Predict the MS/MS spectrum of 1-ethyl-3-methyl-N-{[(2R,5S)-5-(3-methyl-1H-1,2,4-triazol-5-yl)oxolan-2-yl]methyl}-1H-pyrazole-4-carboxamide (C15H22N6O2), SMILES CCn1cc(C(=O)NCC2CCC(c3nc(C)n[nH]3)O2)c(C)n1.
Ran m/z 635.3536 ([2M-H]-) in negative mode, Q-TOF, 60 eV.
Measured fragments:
**large (over 30%)** 122.0727 [C6H8N3-],317.1732 [C15H21N6O2-]
**medium (5 to 30%)** 299.1632 [C15H19N6O-]
**small (up to 5%)** 194.0950 [C9H12N3O2-]
